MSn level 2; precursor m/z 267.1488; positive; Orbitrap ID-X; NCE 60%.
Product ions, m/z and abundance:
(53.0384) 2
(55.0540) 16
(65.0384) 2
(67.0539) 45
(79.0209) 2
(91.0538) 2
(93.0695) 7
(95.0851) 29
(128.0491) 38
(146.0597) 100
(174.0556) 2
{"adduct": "[M+H-H2O]+", "formula": "C17H20N2O2", "smiles": "O=C(NCC1(O)CCCCC1)c1ccc2ccccc2n1"}
